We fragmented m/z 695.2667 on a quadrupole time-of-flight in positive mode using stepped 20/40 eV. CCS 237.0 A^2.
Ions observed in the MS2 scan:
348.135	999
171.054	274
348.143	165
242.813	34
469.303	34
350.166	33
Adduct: [2M+H]+
Neutral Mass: 347.1304
Formula: C17H21N3O3S
Precursor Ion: C34H43N6O6S2+
